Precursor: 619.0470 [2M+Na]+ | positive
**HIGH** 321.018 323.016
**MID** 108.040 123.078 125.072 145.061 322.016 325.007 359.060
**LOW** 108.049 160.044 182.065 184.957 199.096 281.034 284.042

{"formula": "C11H11ClN4O2S", "rdbe": "8", "name": "3-chloro-2-[(3-cyclopropyl-1H-1,2,4-triazol-5-yl)methanesulfonyl]pyridine", "smiles": "O=S(=O)(Cc1nc(C2CC2)n[nH]1)c1ncccc1Cl", "instrument": "Bruker timsTOF Pro 2", "collision_energy": "60 eV", "ccs": "227.7"}
